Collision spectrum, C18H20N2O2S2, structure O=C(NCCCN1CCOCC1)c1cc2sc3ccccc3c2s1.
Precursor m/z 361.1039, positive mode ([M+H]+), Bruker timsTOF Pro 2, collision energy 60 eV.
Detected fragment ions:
216.9785 999 C11H5OS2+
188.9836 980 C10H5S2+
145.0112 140
100.0759 25 C5H10NO+
Collision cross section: 187.8
